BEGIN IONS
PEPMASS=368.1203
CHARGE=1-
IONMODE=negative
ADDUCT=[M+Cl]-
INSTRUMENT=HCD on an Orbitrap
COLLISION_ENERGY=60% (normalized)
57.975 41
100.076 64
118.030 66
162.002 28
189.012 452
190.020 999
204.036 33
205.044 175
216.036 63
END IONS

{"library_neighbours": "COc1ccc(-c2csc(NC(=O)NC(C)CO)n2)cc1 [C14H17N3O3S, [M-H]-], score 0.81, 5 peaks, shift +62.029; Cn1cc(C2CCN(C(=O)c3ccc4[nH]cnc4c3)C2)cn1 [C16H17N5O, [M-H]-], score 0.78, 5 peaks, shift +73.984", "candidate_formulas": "C17H23N3O2S (-0.6 ppm), C12H26F2NO5P (-2.3 ppm), C10H26ClFN5O2P (+3.7 ppm), C12H18F3N7O (-4.8 ppm); 24 CHNOPSFCl formulas within 5 ppm", "formula": "C17H23N3O2S", "smiles": "C(=O)(NCCSc1ncc(-c2ccc(OC)cc2)[nH]1)C(C)(C)C"}
